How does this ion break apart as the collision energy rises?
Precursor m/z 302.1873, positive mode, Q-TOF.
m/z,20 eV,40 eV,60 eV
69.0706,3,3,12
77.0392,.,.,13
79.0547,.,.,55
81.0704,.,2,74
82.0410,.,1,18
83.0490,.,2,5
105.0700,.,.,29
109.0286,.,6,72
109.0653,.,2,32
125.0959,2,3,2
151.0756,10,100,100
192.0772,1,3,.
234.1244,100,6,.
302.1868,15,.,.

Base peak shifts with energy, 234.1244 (C12H16N3O2+) first, then 151.0756 (C9H11O2+) at the top of the ramp.
Question: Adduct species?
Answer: [M+H]+
Question: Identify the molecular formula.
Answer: C17H23N3O2
Question: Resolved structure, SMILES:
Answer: Cc1oc(C(C)C)cc1C(=O)Nc1cnn(C(C)C2CC2)c1
